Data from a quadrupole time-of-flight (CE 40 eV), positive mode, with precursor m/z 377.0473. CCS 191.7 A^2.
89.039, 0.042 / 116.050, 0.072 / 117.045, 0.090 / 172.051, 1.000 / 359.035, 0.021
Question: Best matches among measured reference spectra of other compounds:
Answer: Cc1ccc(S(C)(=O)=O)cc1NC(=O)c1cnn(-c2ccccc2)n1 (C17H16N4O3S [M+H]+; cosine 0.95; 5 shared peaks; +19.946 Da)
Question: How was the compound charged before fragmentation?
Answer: [M+H]+
Question: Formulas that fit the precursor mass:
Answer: C16H13ClN4O3S (+0.9 ppm), C14H14F6OS2 (+2.7 ppm), C9H13F5O10 (-7.6 ppm); 197 CHNOPSFCl formulas within 10 ppm
Question: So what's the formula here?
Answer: C16H13ClN4O3S
Question: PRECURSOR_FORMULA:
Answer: C16H14ClN4O3S+
Question: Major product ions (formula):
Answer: 172.051 C9H6N3O+
Question: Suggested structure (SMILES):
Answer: CS(=O)(=O)c1ccc(Cl)c(NC(=O)c2cnn(-c3ccccc3)n2)c1
